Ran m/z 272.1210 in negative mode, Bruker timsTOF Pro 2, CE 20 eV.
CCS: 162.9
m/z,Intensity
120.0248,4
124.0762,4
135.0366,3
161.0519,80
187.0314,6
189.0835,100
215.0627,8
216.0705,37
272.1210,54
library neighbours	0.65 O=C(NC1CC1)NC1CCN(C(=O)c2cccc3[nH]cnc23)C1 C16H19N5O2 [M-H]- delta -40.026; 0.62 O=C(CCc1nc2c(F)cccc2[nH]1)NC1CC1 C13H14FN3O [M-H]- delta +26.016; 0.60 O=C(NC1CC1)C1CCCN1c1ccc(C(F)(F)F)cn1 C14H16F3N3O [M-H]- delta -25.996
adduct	[M-H]-
neutral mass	273.1277
candidate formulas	C7H18ClF2N7 (+0.9 ppm), C15H16FN3O (+2.0 ppm), C15H19N3S (-6.2 ppm), C9H21ClFN3O3 (+10.0 ppm); 16 CHNOPSFCl formulas within 10 ppm
formula	C15H16FN3O
precursor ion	C15H15FN3O-
fragments	216.0705 C12H9FN2O-; 215.0627 C12H8FN2O-; 189.0835 C11H10FN2-; 187.0314 C10H4FN2O-; 161.0519 C9H6FN2-
smiles	c1cc(F)cc(C#N)c1N1CCCC1C(=O)NC1CC1
